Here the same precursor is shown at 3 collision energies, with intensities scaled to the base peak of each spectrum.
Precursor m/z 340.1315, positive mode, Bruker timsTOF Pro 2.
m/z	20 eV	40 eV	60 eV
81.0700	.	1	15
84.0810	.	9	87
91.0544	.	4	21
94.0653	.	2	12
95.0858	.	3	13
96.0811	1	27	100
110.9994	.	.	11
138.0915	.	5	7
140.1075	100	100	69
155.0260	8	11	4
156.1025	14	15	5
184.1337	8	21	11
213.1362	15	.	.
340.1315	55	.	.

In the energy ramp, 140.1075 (C8H14NO+) starts as the base peak and 96.0811 (C6H10N+) ends as it.
- Ion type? [M+H]+
- Peak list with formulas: 213.1362 C11H19NO3+; 184.1337 C10H18NO2+; 156.1025 C8H14NO2+; 155.0260 C8H8ClO+; 140.1075 C8H14NO+; 110.9994 C6H4Cl+; 96.0811 C6H10N+; 95.0858 C7H11+
- Identify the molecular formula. C17H22ClNO4
- Tentative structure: CC(Oc1ccccc1Cl)C(=O)N1CCCC(CCC(=O)O)C1
